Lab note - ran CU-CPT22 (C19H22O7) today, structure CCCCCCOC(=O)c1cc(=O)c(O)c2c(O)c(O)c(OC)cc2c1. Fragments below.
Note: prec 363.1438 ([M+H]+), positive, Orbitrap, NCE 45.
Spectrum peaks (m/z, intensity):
Major [above 30% of base peak]: m/z 279.0501 [C13H11O7+]
Moderate [5-30%]: m/z 205.0493 [C11H9O4+], 233.0444 [C12H9O5+], 236.0316 [C11H8O6+]
Minor [below 5%]: m/z 133.0643, 161.0594 [C10H9O2+], 177.0543 [C10H9O3+], 191.0333 [C10H7O4+], 193.0494 [C10H9O4+], 219.0287 [C11H7O5+], 246.0160 [C12H6O6+], 261.0397 [C13H9O6+], 264.0265 [C12H8O7+]
